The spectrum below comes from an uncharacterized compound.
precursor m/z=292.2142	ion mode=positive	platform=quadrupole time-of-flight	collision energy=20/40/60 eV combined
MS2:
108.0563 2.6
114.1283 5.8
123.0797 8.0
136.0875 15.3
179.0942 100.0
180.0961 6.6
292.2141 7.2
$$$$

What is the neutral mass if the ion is [M+H]+? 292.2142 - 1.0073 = 291.2069 Da.
7 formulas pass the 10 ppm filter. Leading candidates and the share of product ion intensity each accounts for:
C12H26FN5O2 -0.4 ppm, 76%
C13H30N3O2P -2.2 ppm, 76%
C15H25N5O +3.5 ppm, 95%
C15H33NS2 +5.1 ppm, 76%
C14H29NO5 +8.1 ppm, 76%
m/z 136.0875 -> C7H10N3+ (from C15H25N5O); no match within C15H33NS2.
Most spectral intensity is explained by C15H25N5O; it sits at +3.5 ppm with RDBE 6.
Subformula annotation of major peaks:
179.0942 C8H11N4O+, loss of C7H15N
136.0875 C7H10N3+, loss of C8H16N2O
123.0797 C8H11O+, loss of C7H15N5
114.1283 C7H16N+, loss of C8H10N4O
Substructures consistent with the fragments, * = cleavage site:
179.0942 *C(=O)NCCc1nnc2n1CCC2
136.0875 *CCc1nnc2n1CCC2
114.1283 *N1CCCCCCC1
What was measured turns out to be O=C(NCCc1nnc2n1CCC2)N1CCCCCCC1, i.e. C15H25N5O.
